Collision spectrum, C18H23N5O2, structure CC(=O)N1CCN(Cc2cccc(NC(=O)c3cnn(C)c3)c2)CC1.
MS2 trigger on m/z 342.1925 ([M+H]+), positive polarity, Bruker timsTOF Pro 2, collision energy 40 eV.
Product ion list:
High (> 30 %): [132.046 [C8H6NO+]]
Mid (5–30 %): [109.040 [C5H5N2O+]; 214.098 [C12H12N3O+]]
Low (≤ 5 %): [104.050 [C7H6N+]]
